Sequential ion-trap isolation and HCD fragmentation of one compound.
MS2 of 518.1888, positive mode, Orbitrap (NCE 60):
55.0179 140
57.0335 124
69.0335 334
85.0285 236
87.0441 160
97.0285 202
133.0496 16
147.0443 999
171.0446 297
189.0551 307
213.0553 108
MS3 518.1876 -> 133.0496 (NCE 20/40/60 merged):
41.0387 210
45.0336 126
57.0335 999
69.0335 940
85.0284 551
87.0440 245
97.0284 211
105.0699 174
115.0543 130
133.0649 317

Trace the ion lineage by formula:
C22H32NO13+ -(C17H23NO9)-> C5H9O4+
Question: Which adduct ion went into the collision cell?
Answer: [M+NH4]+
Question: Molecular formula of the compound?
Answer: C22H28O13
Question: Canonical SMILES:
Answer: O=C(O)CCc1cc2ccoc2cc1OC1OC(COC2OCC(O)(CO)C2O)C(O)C(O)C1O
